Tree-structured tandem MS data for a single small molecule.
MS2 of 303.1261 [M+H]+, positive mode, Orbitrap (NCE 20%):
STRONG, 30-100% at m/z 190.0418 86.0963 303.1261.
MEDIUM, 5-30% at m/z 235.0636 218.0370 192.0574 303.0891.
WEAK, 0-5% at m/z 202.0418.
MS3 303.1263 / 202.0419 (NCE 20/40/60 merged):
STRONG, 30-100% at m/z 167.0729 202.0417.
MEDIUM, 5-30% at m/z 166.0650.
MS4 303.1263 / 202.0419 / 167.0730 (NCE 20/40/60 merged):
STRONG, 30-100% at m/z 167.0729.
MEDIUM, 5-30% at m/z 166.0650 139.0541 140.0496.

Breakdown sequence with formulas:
C17H20ClN2O+, minus C5H11NO gives C12H9ClN+, minus Cl gives C12H9N+
formula	C17H19ClN2O
smiles	O=C(Cc1cccn1-c1ccc(Cl)cc1)NC1CCCC1
name	2-[1-(4-chlorophenyl)-1H-pyrrol-2-yl]-N-cyclopentylacetamide
